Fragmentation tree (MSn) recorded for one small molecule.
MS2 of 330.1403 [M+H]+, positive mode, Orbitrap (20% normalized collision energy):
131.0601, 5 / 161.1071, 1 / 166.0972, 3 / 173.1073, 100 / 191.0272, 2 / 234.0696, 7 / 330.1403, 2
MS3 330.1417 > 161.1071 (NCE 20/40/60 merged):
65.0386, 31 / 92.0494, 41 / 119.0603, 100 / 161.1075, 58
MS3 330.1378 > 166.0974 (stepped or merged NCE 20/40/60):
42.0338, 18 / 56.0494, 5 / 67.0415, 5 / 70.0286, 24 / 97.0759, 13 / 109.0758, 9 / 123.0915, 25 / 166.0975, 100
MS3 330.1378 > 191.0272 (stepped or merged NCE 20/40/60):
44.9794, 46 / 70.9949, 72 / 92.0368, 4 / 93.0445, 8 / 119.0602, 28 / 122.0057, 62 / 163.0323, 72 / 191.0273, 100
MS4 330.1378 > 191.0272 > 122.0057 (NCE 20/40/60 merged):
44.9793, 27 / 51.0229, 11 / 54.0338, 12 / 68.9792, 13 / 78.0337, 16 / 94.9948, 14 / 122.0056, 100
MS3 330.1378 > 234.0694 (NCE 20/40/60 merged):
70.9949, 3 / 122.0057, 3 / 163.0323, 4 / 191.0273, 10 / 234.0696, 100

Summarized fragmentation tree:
C18H18F2N3O+ -(C8H5F2NO)-> C10H13N2+
Formula: C18H17F2N3O
Smiles: CC(C)n1nc(CNC(=O)c2ccc(F)c(F)c2)c2ccccc21
Name: 3,4-DIFLUORO-N-{[1-(PROPAN-2-YL)-1H-INDAZOL-3-YL]METHYL}BENZAMIDE
